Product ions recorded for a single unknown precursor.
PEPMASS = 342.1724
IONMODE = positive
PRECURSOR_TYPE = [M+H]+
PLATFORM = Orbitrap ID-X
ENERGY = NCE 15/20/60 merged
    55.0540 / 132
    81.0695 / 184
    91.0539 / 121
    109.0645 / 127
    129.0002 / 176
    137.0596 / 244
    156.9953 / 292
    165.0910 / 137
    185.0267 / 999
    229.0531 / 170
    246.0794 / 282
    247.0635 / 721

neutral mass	341.1661
precursor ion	C17H28NO4S+
fragments	246.0794 C10H16NO4S+; 185.0267 C8H9O3S+; 137.0596 C8H9O2+; 129.0002 C5H5O2S+; 81.0695 C6H9+
formula	C17H27NO4S
rdbe	5
groups	sulfonamide; benzene ring
smiles	CCOc1ccc(OCC)c(S(=O)(=O)NC2CCCCCC2)c1
